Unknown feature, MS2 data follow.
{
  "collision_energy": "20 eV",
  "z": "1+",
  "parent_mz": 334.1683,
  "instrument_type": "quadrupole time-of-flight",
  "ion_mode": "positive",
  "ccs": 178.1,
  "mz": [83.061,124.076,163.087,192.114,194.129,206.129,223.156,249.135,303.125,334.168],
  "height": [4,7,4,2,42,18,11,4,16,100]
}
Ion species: [M+H]+. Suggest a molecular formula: C16H20FN5O2. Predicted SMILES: C1CC(CNC(=O)c2cc(F)c[nH]2)C(c2nccn2C)N(C)C1=O.
